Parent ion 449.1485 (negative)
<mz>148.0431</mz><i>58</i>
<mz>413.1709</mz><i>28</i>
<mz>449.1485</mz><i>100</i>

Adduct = [M+Cl]-
Formula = C20H28F2N2O3S
Neutral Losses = ClH (hydrogen chloride) to 413.1709
Smiles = Cc1ccc(S(=O)(=O)N2CCCCC2)cc1C(=O)NCC1CCC(F)(F)CC1
Instrument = Orbitrap ID-X
Collision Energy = stepped or merged NCE 20/30/60
